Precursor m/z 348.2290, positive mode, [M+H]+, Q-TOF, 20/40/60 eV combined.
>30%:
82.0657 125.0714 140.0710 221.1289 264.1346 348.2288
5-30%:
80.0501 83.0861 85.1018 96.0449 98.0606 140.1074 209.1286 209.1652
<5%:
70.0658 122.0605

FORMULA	C19H29N3O3
RDBE	7
GROUPS	amide; piperidine; pyrrolidine
SMILES	C=C(C)C(C)(C)C(=O)N1CC2C(C1)C2NC(=O)CC(=O)NCC1CC1
